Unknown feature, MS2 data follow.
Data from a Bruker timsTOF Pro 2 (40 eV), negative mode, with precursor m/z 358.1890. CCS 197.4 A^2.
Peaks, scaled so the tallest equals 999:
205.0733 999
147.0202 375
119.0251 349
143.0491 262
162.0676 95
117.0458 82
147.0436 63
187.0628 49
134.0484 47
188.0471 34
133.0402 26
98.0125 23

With [M-H]- as the ion type, we get M = 358.1890 + 1.0073 = 359.1963.
At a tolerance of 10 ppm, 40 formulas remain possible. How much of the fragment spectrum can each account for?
C18H25N5O3 +1.5 ppm, 100%
C12H26N9O2P +4.4 ppm, 97%
C16H24F3N5O +8.3 ppm, 98%
C13H23F2N9O -8.6 ppm, 98%
Tie-break: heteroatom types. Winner C18H25N5O3 (+1.5 ppm, RDBE 9); runner-up C16H24F3N5O needs more element kinds.
Major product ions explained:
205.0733 C9H9N4O2-, loss of C9H15NO
188.0471 C9H6N3O2-, loss of C9H18N2O
187.0628 C9H7N4O-, loss of C9H17NO2
162.0676 C8H8N3O-, loss of C10H16N2O2
119.0251 C6H3N2O-, loss of C12H21N3O2
117.0458 C7H5N2-, loss of C11H19N3O3
Structural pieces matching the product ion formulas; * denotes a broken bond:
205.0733 *NC(=O)Cn1nc(C)c(C)c(C#N)c1=O
188.0471 *C(=O)Cn1nc(C)c(C)c(C#N)c1=O
162.0676 *Cn1nc(C)c(C)c(C#N)c1=O
119.0251 *c1c(C)c(C)nn(*)c1=O
Identity: 1-[2-(5-cyano-3,4-dimethyl-6-oxo-1,6-dihydropyridazin-1-yl)acetyl]-3-(2,3-dimethylcyclohexyl)urea, C18H25N5O3, structure Cc1nn(CC(=O)NC(=O)NC2CCCC(C)C2C)c(=O)c(C#N)c1C.
